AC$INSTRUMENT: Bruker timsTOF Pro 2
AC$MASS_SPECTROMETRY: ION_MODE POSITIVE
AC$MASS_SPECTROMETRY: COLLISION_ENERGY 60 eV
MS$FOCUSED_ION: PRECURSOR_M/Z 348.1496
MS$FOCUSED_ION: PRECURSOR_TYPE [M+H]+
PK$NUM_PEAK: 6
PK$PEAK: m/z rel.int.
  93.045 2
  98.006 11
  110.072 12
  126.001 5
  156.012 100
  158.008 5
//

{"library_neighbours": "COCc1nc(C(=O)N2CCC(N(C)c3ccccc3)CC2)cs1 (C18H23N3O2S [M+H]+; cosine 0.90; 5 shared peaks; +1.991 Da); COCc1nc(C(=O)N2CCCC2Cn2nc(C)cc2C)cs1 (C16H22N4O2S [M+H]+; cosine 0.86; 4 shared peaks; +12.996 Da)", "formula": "C16H21N5O2S", "fragments": "156.012 C6H6NO2S+; 126.001 C5H4NOS+; 110.072 C5H8N3+; 98.006 C4H4NS+", "smiles": "COCc1nc(C(=O)N2CCC(Nc3ccc(C)nn3)CC2)cs1"}
